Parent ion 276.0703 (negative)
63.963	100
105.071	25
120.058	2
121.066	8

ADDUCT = [M-H]-
FORMULA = C14H15NO3S
FRAGMENTS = 105.071 C8H9-, 63.963 O2S-
SMILES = c1ccc(O)c(NS(=O)(=O)c2ccc(C)cc2C)c1
INSTRUMENT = Bruker timsTOF Pro 2
COLLISION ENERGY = 60 eV
CCS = 160.6
